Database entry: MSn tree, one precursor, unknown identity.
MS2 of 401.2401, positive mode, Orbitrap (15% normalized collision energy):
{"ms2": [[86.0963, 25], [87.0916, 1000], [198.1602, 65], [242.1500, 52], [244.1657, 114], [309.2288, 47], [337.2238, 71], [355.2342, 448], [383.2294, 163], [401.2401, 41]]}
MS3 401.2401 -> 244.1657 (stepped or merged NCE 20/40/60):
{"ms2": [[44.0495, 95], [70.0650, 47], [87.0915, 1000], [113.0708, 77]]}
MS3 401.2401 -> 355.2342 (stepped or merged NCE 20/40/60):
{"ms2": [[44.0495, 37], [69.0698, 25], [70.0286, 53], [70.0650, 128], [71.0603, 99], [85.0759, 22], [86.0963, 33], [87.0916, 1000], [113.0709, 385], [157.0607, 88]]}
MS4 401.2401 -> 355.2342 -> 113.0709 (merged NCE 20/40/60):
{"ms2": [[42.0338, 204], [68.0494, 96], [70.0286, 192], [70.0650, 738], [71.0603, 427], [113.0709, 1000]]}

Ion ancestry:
C18H33N4O6+ -(C7H11NO3)-> C11H22N3O3+
C18H33N4O6+ -(CH2O2)-> C17H31N4O4+ -(C12H22N2O3)-> C5H9N2O+
Selected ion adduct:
[M+H]+
Chemical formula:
C18H32N4O6
Candidate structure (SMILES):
CCC(C)C(NC(=O)N1CCN(C(=O)NC(C(=O)O)C(C)CC)CC1)C(=O)O
